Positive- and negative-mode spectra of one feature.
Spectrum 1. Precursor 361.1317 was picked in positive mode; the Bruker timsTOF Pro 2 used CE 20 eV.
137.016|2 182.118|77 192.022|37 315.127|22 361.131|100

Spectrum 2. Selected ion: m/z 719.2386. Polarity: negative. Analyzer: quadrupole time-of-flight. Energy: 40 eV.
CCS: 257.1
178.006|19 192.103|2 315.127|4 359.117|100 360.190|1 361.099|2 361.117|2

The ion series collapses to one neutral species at 360.1244 from 361.1317 as [M+H]+, 360.1229 from 719.2386 as [2M-H]-.
formula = C19H21ClN2O3
fragments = from the [2M-H]- precursor, 359.117 C19H20ClN2O3-, 315.127 C18H20ClN2O-, 178.006 C9H5ClNO-
smiles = O=C(O)C1CC2CCCCC2N1Cc1ncc(-c2cccc(Cl)c2)o1
